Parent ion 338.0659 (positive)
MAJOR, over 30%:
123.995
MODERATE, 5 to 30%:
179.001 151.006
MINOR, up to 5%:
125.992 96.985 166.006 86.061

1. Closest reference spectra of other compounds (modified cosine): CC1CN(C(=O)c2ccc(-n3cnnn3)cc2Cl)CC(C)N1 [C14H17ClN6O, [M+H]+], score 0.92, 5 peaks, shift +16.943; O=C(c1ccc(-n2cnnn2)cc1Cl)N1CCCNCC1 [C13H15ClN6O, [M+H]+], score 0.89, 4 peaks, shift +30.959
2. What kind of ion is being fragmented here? [M+H]+
3. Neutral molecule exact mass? 337.0578
4. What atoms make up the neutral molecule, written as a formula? C13H12ClN5O4
5. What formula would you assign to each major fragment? 123.995 C6H3ClN+
6. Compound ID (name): 4-[5-chloro-2-(1H-1,2,3,4-tetrazol-1-yl)benzoyl]morpholine-2-carboxylic acid
7. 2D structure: O=C(O)C1CN(C(=O)c2cc(Cl)ccc2-n2cnnn2)CCO1
8. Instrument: Bruker timsTOF Pro 2
9. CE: 60 eV
10. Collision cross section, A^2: 169.2
